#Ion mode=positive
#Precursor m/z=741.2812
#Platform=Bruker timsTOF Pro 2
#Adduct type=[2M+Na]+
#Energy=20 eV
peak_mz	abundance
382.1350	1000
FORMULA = C16H20F3N3O3
